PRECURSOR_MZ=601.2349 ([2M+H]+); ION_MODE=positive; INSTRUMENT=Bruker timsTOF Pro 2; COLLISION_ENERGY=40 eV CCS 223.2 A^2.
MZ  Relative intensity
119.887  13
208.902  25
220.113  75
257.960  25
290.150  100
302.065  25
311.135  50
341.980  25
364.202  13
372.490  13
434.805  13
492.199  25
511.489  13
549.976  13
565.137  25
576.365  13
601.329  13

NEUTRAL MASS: 300.1144
FORMULA: C13H20N2O4S
